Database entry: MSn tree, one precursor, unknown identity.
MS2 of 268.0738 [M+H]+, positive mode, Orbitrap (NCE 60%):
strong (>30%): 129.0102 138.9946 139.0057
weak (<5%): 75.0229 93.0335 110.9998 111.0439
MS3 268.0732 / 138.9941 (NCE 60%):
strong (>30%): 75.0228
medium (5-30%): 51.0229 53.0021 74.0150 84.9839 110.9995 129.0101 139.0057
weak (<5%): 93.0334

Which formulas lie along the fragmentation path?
C13H15ClNO3+, minus C6H11NO2 gives C7H4ClO+
Which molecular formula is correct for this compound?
C13H14ClNO3
Please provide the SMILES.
O=C(O)C1CCN(C(=O)c2ccc(Cl)cc2)CC1
